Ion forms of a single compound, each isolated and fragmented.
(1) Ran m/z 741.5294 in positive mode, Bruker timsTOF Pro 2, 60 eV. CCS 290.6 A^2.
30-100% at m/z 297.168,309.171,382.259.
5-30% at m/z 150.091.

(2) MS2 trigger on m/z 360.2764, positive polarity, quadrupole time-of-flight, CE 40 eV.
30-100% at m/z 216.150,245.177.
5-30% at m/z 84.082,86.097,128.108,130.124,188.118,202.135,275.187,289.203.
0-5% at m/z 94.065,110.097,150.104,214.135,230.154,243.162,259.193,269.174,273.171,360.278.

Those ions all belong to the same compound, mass 359.2701 from 741.5294 as [2M+Na]+, 359.2691 from 360.2764 as [M+H]+.
Question: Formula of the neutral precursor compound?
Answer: C20H33N5O
Question: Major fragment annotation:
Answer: from the [2M+Na]+ precursor, 297.168 C15H22N4NaO+, 150.091 C9H12NO+
Question: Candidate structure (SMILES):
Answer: CN(CC(O)CN1CCC(c2nccc(N3CCCC3)n2)CC1)C1CC1
Question: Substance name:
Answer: 1-[cyclopropyl(methyl)amino]-3-{4-[4-(pyrrolidin-1-yl)pyrimidin-2-yl]piperidin-1-yl}propan-2-ol
